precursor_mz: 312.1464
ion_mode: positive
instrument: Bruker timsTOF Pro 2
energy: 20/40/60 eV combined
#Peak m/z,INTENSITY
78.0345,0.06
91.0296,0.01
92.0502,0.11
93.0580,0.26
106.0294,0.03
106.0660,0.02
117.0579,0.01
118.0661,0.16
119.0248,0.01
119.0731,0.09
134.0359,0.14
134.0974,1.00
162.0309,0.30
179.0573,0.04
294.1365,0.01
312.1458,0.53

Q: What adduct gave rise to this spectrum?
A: [M+H]+
Q: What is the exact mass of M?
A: 311.1382
Q: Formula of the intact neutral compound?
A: C16H17N5O2
Q: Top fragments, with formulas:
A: 162.0309 C7H4N3O2+, 134.0974 C9H12N+, 134.0359 C6H4N3O+, 119.0731 C8H9N+, 118.0661 C8H8N+, 93.0580 C6H7N+, 92.0502 C6H6N+, 78.0345 C5H4N+
Q: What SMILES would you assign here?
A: CCCC(NC(=O)c1ccc2n[nH]c(=O)n2c1)c1ccccn1
